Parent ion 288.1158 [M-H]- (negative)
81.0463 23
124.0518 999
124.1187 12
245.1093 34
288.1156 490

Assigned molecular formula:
C15H16FN3O2
Exercise: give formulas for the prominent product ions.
124.0518 C5H6N3O-
Which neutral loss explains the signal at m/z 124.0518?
C10H9FO
Canonical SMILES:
Cc1cc(NC(=O)C(C)Cc2cccc(F)c2)nc(=O)[nH]1
Proper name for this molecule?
3-(3-fluorophenyl)-2-methyl-N-(6-methyl-2-oxo-1,2-dihydropyrimidin-4-yl)propanamide
Instrument:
Bruker timsTOF Pro 2
Energy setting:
20 eV
Collision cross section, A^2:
171.8
